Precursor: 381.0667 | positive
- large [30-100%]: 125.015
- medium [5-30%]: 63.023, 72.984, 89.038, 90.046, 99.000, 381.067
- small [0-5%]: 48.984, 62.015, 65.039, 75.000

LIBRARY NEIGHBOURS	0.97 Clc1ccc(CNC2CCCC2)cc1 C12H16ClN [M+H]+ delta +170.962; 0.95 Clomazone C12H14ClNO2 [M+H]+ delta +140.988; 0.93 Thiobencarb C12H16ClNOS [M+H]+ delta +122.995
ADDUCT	[M+H]+
FORMULA	C17H17ClN2O4S
SMILES	O=C(Nc1ccc(=O)n(Cc2ccccc2Cl)c1)C1CCS(=O)(=O)C1
INSTRUMENT	Orbitrap ID-X, MSn scans merged into one pseudo-MS2
COLLISION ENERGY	stepped or merged NCE 20/30/40/60
